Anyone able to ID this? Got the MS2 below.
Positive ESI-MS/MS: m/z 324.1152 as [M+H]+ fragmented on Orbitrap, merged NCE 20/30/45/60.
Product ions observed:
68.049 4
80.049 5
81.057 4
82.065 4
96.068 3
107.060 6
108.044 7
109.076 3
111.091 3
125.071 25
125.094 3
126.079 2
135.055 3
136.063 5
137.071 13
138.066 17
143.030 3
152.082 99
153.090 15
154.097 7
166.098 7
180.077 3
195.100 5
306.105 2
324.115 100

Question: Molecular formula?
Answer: C15H15F2N3O3
Question: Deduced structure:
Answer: Cn1[nH]c(=O)c2c1CN(C(=O)COc1cc(F)cc(F)c1)CC2
